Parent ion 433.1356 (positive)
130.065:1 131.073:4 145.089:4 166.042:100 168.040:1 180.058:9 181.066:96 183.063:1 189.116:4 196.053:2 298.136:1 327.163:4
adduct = [M+H]+
neutral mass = 432.1274
formula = C22H25ClN2O3S
rdbe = 11
smiles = CC(=O)N1CCc2ccc(S(=O)(=O)N3CC(C)(C)c4c(Cl)cccc43)cc2CC1
instrument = Bruker timsTOF Pro 2
collision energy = 40 eV
ccs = 189.2
